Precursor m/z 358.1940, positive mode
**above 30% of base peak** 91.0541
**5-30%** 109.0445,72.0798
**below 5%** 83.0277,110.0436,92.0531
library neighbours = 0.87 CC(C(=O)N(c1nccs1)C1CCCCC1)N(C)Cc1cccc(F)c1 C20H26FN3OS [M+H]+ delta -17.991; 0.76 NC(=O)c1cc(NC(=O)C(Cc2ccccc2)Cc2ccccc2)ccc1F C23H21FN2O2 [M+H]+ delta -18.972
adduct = [M+H]+
neutral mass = 357.1853
formula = C20H24FN3O2
fragments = 109.0445 C7H6F+, 91.0541 C7H7+, 72.0798 C4H10N+
smiles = CCCC(NC(=O)NCc1ccc(F)cc1)C(=O)NCc1ccccc1
name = N-benzyl-2-({[(4-fluorophenyl)methyl]carbamoyl}amino)pentanamide
instrument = Bruker timsTOF Pro 2
collision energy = 60 eV
ccs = 189.5
